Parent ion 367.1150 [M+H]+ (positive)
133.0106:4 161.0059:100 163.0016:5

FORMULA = C17H22N2O3S2
FRAGMENTS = 161.0059 C9H5OS+; 133.0106 C8H5S+
SMILES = CCN(C1CCN(C(=O)c2cc3ccccc3s2)CC1)S(C)(=O)=O
INSTRUMENT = Bruker timsTOF Pro 2
COLLISION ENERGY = 40 eV
CCS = 184.8
